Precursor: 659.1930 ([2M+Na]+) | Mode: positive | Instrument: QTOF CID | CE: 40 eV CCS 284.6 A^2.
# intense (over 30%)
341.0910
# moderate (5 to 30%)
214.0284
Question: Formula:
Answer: C16H15FN2O4
Question: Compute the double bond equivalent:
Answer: 10
